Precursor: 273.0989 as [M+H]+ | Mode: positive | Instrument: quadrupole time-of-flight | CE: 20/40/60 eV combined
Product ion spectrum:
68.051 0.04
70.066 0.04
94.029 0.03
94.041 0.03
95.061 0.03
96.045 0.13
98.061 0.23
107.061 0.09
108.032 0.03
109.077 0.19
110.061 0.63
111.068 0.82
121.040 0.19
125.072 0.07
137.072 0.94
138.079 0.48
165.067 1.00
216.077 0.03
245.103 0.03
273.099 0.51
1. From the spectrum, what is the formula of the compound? C13H12N4O3
2. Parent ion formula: C13H13N4O3+
3. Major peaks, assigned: 138.079 C7H10N2O+, 137.072 C7H9N2O+, 121.040 C6H5N2O+, 109.077 C6H9N2+, 107.061 C6H7N2+
4. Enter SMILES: Cc1ncn(Cc2nc(-c3ccco3)no2)c(=O)c1C
